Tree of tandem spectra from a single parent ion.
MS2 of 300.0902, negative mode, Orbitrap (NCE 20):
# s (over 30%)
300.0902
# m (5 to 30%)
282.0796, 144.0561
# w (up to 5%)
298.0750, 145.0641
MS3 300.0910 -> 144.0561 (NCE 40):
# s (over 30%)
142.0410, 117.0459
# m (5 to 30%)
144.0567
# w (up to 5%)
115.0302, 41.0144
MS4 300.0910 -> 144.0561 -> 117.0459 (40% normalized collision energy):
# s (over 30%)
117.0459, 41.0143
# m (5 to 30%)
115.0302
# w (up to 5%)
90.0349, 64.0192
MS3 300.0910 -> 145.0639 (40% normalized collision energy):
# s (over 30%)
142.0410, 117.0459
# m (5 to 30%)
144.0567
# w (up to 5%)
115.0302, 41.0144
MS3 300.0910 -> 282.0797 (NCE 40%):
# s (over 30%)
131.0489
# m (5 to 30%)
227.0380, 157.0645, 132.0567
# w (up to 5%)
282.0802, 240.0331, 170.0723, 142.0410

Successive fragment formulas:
C16H15ClN3O- -(C8H9ClO)-> C8H6N3- -(CHN)-> C7H5N2-
C16H15ClN3O- -(C8H8ClO)-> C8H7N3-
C16H15ClN3O- -(H2O)-> C16H13ClN3-
adduct: [M-H]-
formula: C16H16ClN3O
smiles: OCCNc1nc2ccccc2n1Cc1cccc(Cl)c1
